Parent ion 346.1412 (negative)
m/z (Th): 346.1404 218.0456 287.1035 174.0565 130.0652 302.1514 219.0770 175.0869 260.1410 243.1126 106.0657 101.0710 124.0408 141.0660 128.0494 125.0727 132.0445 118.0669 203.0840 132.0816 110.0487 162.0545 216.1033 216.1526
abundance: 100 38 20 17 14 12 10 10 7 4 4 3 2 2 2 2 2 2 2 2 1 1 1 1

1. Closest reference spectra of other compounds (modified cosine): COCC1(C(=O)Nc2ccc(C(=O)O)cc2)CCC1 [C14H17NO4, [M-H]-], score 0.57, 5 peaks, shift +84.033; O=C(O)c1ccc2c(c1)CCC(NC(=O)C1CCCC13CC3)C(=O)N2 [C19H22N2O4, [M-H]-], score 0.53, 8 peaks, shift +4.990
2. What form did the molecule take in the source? [M-H]-
3. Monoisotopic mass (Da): 347.1481
4. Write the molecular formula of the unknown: C17H21N3O5
5. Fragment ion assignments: 287.1035 C15H15N2O4-, 218.0456 C11H8NO4-, 174.0565 C10H8NO2-
6. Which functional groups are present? carboxylic acid; amide; lactam; benzene ring
7. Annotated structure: C1(=O)Nc2ccc(C(=O)O)cc2CCC1NC(=O)C(C)(C)NC(C)=O
8. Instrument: Bruker timsTOF Pro 2
9. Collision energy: stepped 20/40/60 eV
10. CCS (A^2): 183.2
